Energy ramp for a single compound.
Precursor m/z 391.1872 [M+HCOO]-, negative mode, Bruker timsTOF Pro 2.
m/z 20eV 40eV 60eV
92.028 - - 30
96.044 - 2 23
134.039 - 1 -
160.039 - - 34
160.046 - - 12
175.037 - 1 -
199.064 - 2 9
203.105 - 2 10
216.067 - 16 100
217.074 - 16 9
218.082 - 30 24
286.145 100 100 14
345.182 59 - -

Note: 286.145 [C17H20NO3-] is the top peak at low CE, replaced by 216.067 [C12H10NO3-] once the energy is high.
Fragment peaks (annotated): 345.182 C19H25N2O4-, 286.145 C17H20NO3-, 218.082 C12H12NO3-, 216.067 C12H10NO3-, 160.039 C9H6NO2-, 96.044 C5H6NO-, 92.028 C6H4O-. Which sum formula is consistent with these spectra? C19H26N2O4. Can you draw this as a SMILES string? NC(=O)CC1(O)CCCN(C(=O)c2cccc(OC3CCCC3)c2)C1.
